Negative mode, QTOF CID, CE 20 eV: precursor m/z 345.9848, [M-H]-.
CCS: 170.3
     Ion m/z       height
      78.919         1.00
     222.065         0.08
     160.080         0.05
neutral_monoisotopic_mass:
346.9924
Calculated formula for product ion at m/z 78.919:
Br-
Which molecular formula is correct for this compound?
C13H15BrClNO3
Structural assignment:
C(=O)(O)C(C)(C)C(=O)N(C)Cc1cccc(Cl)c1Br
